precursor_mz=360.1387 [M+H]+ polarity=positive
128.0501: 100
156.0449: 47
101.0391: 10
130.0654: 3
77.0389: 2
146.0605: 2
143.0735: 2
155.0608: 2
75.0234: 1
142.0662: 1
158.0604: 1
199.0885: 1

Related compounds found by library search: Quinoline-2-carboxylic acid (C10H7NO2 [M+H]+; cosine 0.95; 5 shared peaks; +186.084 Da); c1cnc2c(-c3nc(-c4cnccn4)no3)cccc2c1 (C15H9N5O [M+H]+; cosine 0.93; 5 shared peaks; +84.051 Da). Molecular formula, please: C18H21N3O3S. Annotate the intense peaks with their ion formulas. 156.0449 C10H6NO+; 128.0501 C9H6N+. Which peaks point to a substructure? 77.0389 = phenyl. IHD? 10. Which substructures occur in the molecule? amide, benzene ring, pyridine, morpholine. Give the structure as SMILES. N=S1(=O)CCC2(CC1)CN(C(=O)c1ccc3ccncc3c1)CCO2. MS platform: Bruker timsTOF Pro 2. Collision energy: 60 eV. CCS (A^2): 191.0.
